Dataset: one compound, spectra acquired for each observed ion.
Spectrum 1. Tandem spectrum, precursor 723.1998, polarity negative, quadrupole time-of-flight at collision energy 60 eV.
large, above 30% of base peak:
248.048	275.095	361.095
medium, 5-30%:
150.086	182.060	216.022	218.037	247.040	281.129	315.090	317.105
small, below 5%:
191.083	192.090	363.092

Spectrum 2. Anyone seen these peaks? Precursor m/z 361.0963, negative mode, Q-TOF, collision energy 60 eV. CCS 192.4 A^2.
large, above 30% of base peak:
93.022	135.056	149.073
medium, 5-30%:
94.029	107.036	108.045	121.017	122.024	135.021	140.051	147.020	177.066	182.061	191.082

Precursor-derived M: 362.1035 from 723.1998 as [2M-H]-, 362.1036 from 361.0963 as [M-H]-.
formula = C18H19ClN2O4
fragments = from the [M-H]- precursor, 191.082 C10H11N2O2-; 147.020 C7H3N2O2-; 135.056 C7H7N2O-; 108.045 C6H6NO-; 94.029 C5H4NO-
smiles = CC(C)C(NC(=O)c1ccc(=O)n(Cc2ccccc2Cl)c1)C(=O)O
